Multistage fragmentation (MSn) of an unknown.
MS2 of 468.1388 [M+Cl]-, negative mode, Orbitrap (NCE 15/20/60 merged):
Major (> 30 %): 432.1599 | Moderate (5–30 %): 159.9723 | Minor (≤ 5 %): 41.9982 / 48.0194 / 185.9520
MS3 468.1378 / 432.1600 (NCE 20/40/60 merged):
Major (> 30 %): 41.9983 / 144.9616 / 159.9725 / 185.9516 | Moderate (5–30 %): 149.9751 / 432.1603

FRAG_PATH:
C23H29Cl3N3O-, minus ClH gives C23H28Cl2N3O-
Formula: C23H29Cl2N3O
Smiles: CCCCN1CCC(N(Cc2ccccc2)C(=O)Nc2ccc(Cl)c(Cl)c2)CC1
Name: NAcM-OPT
